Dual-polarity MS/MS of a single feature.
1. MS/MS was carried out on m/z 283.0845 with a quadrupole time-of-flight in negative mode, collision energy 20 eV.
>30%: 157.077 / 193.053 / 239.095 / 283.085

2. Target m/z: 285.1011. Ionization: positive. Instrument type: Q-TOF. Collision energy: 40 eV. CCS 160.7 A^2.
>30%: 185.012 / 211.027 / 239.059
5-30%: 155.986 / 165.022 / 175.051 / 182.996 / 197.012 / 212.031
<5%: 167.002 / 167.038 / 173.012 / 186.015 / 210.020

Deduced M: 284.0918 from 283.0845 as [M-H]-; 284.0938 from 285.1011 as [M+H]+.
1. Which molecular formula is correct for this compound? C13H17ClN2O3
2. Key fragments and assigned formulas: from the [M+H]+ precursor, 239.059 C11H12ClN2O2+; 211.027 C9H8ClN2O2+; 185.012 C7H6ClN2O2+; 175.051 C9H7N2O2+; 155.986 C6H3ClNO2+
3. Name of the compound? 5-chloro-6-(3-ethoxypiperidin-1-yl)pyridine-3-carboxylic acid
4. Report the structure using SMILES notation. CCOC1CCCN(c2ncc(C(=O)O)cc2Cl)C1
